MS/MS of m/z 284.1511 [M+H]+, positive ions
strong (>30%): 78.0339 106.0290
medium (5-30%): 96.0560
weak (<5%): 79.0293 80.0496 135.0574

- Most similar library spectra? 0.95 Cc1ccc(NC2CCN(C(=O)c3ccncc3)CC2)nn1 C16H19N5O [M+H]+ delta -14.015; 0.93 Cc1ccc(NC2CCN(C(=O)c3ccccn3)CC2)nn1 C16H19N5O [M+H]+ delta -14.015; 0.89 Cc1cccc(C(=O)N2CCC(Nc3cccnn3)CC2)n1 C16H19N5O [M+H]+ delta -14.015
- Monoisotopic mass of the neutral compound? 283.1433
- Suggest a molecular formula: C15H17N5O
- What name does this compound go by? N-[1-(pyridine-4-carbonyl)piperidin-4-yl]pyridazin-3-amine
- What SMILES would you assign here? n1ccc(C(=O)N2CCC(Nc3cccnn3)CC2)cc1
- MS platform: Bruker timsTOF Pro 2
- CE: 60 eV
- CCS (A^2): 166.6
